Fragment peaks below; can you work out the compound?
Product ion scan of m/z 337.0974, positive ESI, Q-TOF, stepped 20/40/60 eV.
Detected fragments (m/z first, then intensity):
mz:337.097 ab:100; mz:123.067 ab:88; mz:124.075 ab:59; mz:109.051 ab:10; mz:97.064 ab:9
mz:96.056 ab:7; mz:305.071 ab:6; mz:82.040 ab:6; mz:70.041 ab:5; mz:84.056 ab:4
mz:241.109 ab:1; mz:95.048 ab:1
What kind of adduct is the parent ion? [M+H]+. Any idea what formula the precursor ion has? C14H17N4O4S+. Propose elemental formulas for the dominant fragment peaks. 305.071 C13H13N4O3S+; 123.067 C5H7N4+; 109.051 C4H5N4+; 96.056 C4H6N3+; 82.040 C3H4N3+. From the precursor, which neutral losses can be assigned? CH4O (methanol) to 305.071. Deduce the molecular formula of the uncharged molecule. C14H16N4O4S. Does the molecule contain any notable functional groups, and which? ester; methoxy; aniline nitrogen; sulfonamide; benzene ring. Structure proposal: COC(=O)c1cccc(S(=O)(=O)N2CCCn3ncnc32)c1C.
